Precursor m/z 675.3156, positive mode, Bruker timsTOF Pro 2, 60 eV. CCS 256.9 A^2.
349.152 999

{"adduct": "[2M+Na]+", "formula": "C19H22N2O3", "precursor_ion": "C38H44N4NaO6+"}
